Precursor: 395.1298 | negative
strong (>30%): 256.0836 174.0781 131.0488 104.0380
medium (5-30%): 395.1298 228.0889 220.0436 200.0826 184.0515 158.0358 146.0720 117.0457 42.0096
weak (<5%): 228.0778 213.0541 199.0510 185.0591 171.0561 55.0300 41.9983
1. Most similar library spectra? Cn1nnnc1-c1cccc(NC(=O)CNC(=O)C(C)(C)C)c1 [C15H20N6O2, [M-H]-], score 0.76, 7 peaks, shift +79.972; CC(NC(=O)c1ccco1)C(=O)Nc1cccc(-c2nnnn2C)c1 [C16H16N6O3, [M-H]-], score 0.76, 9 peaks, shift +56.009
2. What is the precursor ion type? [M-H]-
3. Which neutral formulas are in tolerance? C19H20N6O2S (+0.6 ppm), C13H27F3N2O4S2 (+1.6 ppm), C15H29Cl2F3N2S (-2.5 ppm), C10H26ClFN6O5S (+3.2 ppm); 76 CHNOPSFCl formulas within 5 ppm
4. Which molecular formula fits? C19H20N6O2S
5. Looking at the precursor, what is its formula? C19H19N6O2S-
6. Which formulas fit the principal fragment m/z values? 256.0836 C12H10N5O2-, 228.0889 C11H10N5O-, 220.0436 C11H10NO2S-, 174.0781 C8H8N5-, 171.0561 C10H7N2O-, 41.9983 CNO-
7. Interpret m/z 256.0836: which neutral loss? C7H9NS
8. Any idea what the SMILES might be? Cn1nnnc1-c1cccc(NC(=O)CCC(=O)N2CCc3sccc3C2)c1
9. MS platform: Orbitrap ID-X, MSn scans merged into one pseudo-MS2
10. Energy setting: stepped or merged NCE 20/30/40/60
